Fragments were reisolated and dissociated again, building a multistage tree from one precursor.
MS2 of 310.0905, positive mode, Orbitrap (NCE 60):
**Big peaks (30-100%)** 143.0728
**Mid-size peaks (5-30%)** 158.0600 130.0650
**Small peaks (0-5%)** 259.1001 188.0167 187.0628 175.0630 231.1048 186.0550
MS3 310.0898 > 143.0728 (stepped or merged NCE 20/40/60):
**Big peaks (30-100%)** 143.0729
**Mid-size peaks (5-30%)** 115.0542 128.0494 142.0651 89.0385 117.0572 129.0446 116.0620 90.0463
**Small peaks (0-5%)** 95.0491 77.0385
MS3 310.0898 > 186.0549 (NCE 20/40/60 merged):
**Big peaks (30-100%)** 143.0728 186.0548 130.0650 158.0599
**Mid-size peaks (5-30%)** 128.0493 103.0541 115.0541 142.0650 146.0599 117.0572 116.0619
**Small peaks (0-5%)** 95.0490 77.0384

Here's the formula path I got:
C18H16NO2S+ -(C8H7O2S)-> C10H9N+
C18H16NO2S+ -(C7H8S)-> C11H8NO2+
1. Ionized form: [M+H]+
2. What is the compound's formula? C18H15NO2S
3. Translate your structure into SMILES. Cc1ccc(SCc2nc3ccccc3cc2C(=O)O)cc1
4. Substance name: 2-{[(4-methylphenyl)sulfanyl]methyl}-3-quinolinecarboxylic acid
